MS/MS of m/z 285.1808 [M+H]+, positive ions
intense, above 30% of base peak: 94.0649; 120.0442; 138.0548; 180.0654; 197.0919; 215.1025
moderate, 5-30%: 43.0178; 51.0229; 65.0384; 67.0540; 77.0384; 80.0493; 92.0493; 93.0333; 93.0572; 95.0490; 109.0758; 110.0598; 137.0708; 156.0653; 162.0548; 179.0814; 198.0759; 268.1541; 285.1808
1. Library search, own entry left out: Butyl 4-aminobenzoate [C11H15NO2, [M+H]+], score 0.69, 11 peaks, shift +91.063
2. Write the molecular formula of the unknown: C14H24N2O4
3. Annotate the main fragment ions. 197.0919 C9H13N2O3+; 138.0548 C7H8NO2+; 94.0649 C6H8N+
4. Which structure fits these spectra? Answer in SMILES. CCC(CC)OC1C=C(C(=O)O)CC(N)C1NC(C)=O
5. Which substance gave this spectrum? Oseltamivir acid
6. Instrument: Orbitrap ID-X, MSn scans merged into one pseudo-MS2
7. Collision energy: merged NCE 15/20/40/60
